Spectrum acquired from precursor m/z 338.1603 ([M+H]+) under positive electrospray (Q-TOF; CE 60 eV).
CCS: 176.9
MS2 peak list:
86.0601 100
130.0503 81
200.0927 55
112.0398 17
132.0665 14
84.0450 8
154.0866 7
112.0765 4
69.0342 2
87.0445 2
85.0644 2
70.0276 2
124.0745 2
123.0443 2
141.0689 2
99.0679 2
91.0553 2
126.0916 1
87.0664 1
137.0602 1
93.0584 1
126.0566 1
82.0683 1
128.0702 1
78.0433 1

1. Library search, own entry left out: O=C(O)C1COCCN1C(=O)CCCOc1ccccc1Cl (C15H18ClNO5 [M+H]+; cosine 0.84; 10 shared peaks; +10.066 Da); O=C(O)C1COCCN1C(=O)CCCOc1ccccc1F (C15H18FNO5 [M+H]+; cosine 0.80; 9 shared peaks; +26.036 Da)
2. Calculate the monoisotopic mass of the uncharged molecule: 337.1525
3. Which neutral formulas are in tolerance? C17H23NO6 (+1.4 ppm), C14H24FNO7 (-1.9 ppm), C16H24N3O3P (-7.4 ppm), C17H24ClN3O2 (-8.0 ppm), C21H23NOS (+8.9 ppm); 37 CHNOPSFCl formulas within 10 ppm
4. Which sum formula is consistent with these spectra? C17H23NO6
5. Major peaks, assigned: 200.0927 C9H14NO4+, 130.0503 C5H8NO3+, 86.0601 C4H8NO+
6. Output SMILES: O1CCN(C(=O)CCCOc2ccccc2OCC)C(C(=O)O)C1
7. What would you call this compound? 4-[4-(2-ethoxyphenoxy)butanoyl]morpholine-3-carboxylic acid
